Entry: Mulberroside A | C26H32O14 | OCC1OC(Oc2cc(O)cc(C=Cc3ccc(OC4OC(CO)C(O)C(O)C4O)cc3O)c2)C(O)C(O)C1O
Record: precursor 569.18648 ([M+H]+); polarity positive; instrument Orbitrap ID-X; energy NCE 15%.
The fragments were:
TALL, >30%: 245.08093	407.13376
MEDIUM, 5-30%: 227.07036
SHORT, <5%: 85.02824	145.04933	269.08148	287.09232	311.09180
